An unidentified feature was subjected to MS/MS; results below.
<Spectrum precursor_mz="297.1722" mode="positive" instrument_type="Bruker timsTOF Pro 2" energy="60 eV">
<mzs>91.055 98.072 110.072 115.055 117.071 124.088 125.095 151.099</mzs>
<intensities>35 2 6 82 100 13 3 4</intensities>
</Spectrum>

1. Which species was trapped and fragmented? [M+H]+
2. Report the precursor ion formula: C17H21N4O+
3. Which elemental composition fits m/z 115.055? C9H7+
4. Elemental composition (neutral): C17H20N4O
5. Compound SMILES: CCc1nnc2n1CCN(C(=O)C1CCc3ccccc31)C2
6. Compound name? 7-(2,3-dihydro-1H-indene-1-carbonyl)-3-ethyl-5H,6H,7H,8H-[1,2,4]triazolo[4,3-a]pyrazine
